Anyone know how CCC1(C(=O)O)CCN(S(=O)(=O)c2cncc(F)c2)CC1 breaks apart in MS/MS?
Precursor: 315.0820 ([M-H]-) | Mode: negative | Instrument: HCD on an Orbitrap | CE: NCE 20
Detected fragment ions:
315.0814:100 271.0915:42 159.9867:27 174.9979:4
